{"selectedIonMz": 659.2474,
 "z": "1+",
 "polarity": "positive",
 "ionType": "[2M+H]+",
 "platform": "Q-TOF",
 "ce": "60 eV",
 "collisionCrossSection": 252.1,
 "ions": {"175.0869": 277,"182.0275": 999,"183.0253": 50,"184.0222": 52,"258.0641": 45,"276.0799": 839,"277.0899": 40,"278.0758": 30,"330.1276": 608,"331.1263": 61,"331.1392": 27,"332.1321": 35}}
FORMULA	C17H19N3O2S
SMILES	O=C(c1csc(C2CCCO2)n1)N(CC1CC1)c1cccnc1
